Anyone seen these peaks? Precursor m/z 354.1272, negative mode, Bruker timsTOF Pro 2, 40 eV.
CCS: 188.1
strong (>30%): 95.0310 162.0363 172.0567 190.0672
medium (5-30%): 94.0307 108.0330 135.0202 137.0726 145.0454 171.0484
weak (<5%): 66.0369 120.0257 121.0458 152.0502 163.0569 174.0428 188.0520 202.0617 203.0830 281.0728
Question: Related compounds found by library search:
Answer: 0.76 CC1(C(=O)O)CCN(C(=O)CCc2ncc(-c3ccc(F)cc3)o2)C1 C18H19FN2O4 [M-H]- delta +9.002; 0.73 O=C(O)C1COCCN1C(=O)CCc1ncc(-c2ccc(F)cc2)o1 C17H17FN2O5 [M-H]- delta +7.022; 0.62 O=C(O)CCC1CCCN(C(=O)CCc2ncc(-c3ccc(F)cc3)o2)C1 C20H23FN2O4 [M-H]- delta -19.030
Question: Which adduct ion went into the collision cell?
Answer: [M-H]-
Question: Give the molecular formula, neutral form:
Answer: C19H18FN3O3
Question: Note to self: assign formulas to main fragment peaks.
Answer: 190.0672 C11H9FNO-, 188.0520 C11H7FNO-, 172.0567 C11H7FN-, 162.0363 C9H5FNO-, 137.0726 C7H9N2O-, 135.0202 C6H3N2O2-, 108.0330 C5H4N2O-, 95.0310 C6H4F-
Question: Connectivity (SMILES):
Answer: CCn1cc(NC(=O)CCc2ncc(-c3ccc(F)cc3)o2)ccc1=O
